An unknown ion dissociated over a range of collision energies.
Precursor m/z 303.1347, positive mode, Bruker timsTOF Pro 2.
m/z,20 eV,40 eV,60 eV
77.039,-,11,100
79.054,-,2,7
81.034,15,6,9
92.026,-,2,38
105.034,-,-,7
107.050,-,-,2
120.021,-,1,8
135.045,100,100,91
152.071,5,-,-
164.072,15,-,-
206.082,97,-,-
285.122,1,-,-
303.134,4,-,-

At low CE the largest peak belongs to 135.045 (C8H7O2+); by high CE, 77.039 (C6H5+) is largest.
Selected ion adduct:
[M+H]+
Peak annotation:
206.082 C11H12NO3+; 164.072 C9H10NO2+; 135.045 C8H7O2+; 92.026 C6H4O+; 81.034 C5H5O+; 77.039 C6H5+
Which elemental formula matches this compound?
C16H18N2O4
Structure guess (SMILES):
COc1ccccc1C(=O)NCCC(=O)NCc1ccco1
